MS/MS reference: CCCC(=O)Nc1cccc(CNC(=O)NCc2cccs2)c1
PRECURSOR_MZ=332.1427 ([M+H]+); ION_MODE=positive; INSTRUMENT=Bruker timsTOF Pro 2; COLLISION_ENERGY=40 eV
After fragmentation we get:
| m/z | rel. int. | ion |
|---|---|---|
| 97.011 | 33 | C5H5S+ |
| 99.006 | 2 |  |
| 106.065 | 3 | C7H8N+ |
| 118.066 | 11 | C8H8N+ |
| 130.065 | 3 | C9H8N+ |
| 135.092 | 4 | C8H11N2+ |
| 143.073 | 4 | C10H9N+ |
| 156.081 | 10 | C11H10N+ |
| 161.072 | 15 | C9H9N2O+ |
| 168.081 | 18 |  |
| 169.089 | 48 |  |
| 176.108 | 8 | C11H14NO+ |
| 184.035 | 3 |  |
| 185.043 | 14 |  |
| 187.045 | 7 |  |
| 200.053 | 7 |  |
| 202.070 | 100 |  |
| 204.065 | 6 |  |
| 245.075 | 5 | C13H13N2OS+ |
| 272.110 | 6 |  |
